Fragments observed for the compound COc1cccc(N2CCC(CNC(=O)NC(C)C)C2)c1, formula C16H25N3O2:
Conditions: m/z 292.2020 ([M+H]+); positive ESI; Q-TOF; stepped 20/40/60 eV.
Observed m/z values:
peak_mz | Abundance | assignment
77.0389 | 3 | C6H5+
107.0496 | 3 | C7H7O+
108.0575 | 3 | 
134.0607 | 5 | C8H8NO+
136.0766 | 15 | C8H10NO+
148.0763 | 4 | C9H10NO+
160.0763 | 2 | C10H10NO+
162.0919 | 6 | C10H12NO+
174.0918 | 3 | C11H12NO+
175.0993 | 5 | C11H13NO+
188.1076 | 15 | C12H14NO+
190.1227 | 21 | C12H16NO+
207.1496 | 7 | C12H19N2O+
233.1289 | 100 | C13H17N2O2+
292.2019 | 5 | C16H26N3O2+
Ion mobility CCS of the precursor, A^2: 170.8
